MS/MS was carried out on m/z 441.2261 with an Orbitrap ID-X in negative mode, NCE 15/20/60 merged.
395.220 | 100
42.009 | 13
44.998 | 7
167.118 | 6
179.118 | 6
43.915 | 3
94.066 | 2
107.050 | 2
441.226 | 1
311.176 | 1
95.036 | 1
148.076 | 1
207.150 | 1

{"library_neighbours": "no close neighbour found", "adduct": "[M+HCOO]-", "formula": "C21H28N6O2", "groups": "amide; benzene ring; piperidine", "smiles": "O=C(NC1CCN(C(=O)CCc2ccccc2)CC1)C1CCc2nnnn2CC1"}
